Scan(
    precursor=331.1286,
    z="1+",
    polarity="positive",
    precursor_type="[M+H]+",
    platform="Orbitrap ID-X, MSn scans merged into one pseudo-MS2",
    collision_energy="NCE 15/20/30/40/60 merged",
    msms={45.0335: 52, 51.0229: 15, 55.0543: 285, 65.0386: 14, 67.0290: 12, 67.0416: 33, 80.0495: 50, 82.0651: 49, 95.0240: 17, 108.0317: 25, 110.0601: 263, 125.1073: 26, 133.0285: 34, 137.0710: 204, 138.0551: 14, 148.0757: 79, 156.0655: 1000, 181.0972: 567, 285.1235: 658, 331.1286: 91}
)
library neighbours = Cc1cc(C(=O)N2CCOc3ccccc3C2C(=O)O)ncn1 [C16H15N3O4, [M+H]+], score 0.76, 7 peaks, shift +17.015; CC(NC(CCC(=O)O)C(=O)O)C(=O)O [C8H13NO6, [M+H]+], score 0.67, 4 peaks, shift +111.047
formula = C17H18N2O5
fragments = 285.1235 C16H17N2O3+, 181.0972 C9H13N2O2+, 148.0757 C9H10NO+, 137.0710 C7H9N2O+, 110.0601 C6H8NO+, 82.0651 C5H8N+, 80.0495 C5H6N+, 45.0335 C2H5O+
rdbe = 10
groups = carboxylic acid, amide, benzene ring
smiles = C(C)Cc1nc(C(=O)N2CCOc3ccccc3C2C(=O)O)co1
